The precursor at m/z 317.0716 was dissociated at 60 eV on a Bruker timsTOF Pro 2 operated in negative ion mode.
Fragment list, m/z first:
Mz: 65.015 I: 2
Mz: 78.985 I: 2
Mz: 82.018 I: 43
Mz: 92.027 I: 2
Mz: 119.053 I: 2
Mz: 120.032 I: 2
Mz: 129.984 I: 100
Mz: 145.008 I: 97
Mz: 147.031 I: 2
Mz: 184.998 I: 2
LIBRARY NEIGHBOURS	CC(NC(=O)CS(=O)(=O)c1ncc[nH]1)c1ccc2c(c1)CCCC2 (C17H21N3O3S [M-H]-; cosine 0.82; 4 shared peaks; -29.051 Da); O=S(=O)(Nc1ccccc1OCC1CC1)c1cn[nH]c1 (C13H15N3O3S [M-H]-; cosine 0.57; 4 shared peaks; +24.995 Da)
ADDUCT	[M-H]-
FORMULA	C14H14N4O3S
SMILES	CS(=O)(=O)c1nccn1Cc1nc(Cc2ccccc2)no1
